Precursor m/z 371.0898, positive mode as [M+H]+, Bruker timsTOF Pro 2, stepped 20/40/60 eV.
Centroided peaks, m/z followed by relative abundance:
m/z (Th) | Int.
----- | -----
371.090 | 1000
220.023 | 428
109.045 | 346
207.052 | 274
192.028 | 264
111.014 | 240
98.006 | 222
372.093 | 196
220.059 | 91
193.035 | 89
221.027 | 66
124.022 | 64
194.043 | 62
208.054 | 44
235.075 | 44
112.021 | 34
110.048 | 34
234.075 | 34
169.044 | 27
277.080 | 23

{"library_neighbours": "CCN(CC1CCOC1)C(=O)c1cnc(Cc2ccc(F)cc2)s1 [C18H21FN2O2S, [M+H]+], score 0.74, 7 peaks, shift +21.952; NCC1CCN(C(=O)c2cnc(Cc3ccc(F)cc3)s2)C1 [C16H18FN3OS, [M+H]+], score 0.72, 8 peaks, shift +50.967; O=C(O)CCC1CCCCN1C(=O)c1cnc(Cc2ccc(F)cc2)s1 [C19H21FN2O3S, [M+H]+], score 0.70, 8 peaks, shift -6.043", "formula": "C16H19FN2O3S2", "fragments": "220.023 C11H7FNOS+; 194.043 C10H9FNS+; 192.028 C10H7FNS+; 109.045 C7H6F+; 98.006 C4H4NS+", "diagnostic_ions": "109.045 = fluorobenzyl", "smiles": "CCS(=O)(=O)CC(C)NC(=O)c1cnc(Cc2ccc(F)cc2)s1"}
